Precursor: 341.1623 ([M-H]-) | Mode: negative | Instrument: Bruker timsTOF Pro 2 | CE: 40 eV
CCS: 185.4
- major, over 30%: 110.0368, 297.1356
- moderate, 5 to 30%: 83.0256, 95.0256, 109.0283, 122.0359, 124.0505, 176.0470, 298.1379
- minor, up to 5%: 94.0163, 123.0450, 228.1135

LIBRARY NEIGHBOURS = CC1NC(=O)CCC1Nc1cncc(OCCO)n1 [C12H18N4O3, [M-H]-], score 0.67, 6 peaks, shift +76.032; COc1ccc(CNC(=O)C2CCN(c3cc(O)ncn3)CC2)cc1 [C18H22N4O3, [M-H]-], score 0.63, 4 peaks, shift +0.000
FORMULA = C18H22N4O3
GROUPS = lactam; alcohol; benzene ring
SMILES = CN1C(=O)CC(CNc2cncc(OCCO)n2)C1c1ccccc1
